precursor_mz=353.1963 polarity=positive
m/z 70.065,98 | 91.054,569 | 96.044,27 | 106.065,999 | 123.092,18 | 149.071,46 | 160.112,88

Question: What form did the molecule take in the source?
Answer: [M+H]+
Question: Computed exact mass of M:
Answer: 352.1899
Question: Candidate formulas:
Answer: C17H28ClF3N2 (-0.8 ppm), C20H24N4O2 (-2.6 ppm), C13H24N10S (-4.5 ppm); 20 CHNOPSFCl formulas within 5 ppm
Question: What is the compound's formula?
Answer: C20H24N4O2
Question: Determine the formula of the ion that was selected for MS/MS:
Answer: C20H25N4O2+
Question: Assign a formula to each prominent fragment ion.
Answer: 106.065 C7H8N+; 91.054 C7H7+; 70.065 C4H8N+
Question: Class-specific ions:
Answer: 91.054 = benzyl/tropylium
Question: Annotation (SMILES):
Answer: CC(NC(=O)NC1CCCN(Cc2ccccc2)C1=O)c1ccccn1
Question: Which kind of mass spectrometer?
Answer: Orbitrap ID-X
Question: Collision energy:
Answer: NCE 60
